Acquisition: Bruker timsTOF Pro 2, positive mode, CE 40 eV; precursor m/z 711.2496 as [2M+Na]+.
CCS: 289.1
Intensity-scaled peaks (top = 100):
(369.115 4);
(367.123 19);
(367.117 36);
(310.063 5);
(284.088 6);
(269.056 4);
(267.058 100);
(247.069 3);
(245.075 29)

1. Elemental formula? C17H20N4O2S
2. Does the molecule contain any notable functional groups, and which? amide; imide; urea; thioether; benzene ring; imidazole
3. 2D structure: Cc1ccc(-n2ccnc2SCC(=O)NC(=O)NC2CC2)c(C)c1
4. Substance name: 3-cyclopropyl-1-(2-{[1-(2,4-dimethylphenyl)-1H-imidazol-2-yl]sulfanyl}acetyl)urea
